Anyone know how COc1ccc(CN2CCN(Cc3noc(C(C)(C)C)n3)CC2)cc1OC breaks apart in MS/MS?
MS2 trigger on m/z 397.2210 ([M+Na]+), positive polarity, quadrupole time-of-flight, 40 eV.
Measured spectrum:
strong (>30%): 151.075 [C9H11O2+]
medium (5-30%): 179.116 247.152 [C11H20N4NaO+]
weak (<5%): 249.156
Collision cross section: 195.5
